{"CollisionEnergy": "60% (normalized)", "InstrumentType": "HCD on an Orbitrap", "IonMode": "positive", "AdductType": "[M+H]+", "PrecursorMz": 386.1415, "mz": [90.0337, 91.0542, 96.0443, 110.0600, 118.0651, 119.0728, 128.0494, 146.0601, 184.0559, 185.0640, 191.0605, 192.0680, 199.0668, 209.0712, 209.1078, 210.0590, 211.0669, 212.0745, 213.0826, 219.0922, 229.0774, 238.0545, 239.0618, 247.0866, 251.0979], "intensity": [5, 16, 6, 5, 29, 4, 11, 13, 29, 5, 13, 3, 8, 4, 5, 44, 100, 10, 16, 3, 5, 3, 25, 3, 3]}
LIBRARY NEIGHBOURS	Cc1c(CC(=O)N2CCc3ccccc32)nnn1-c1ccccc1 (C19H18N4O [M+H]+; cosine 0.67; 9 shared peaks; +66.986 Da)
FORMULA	C22H16FN5O
FRAGMENTS	146.0601 C9H8NO+; 128.0494 C9H6N+; 118.0651 C8H8N+; 91.0542 C7H7+; 90.0337 C6H4N+
DIAGNOSTIC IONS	91.0542 = benzyl/tropylium
RDBE	17
SMILES	O=C(c1nnn(-c2ccccc2F)c1-c1ccccn1)N1CCc2ccccc21
